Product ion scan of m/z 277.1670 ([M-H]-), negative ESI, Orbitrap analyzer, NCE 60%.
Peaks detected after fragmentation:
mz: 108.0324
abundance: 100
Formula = C14H22N4O2
Groups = methoxy; tertiary amine; urea; pyridine; piperidine
Smiles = C1CC(CNC(=O)Nc2ccc(OC)nc2)CCN1C
